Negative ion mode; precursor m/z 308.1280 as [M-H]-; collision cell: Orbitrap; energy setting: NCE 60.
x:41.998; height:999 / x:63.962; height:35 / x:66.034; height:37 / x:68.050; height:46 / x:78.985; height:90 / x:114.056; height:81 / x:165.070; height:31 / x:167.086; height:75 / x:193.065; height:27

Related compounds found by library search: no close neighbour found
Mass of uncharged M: 309.1365
Candidate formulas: C14H19F4NO2 (+0.3 ppm), C13H20N5O2P (-0.6 ppm), C9H17F2N7O3 (-2.6 ppm), C17H21F2NS (-3.2 ppm), C19H19NO3 (-3.9 ppm); 19 CHNOPSFCl formulas within 5 ppm
Molecular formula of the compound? C19H19NO3
Key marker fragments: 41.998 = cyanate
What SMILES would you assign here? O=C(O)C1CCN(C(=O)C2CC2c2ccc3ccccc3c2)C1
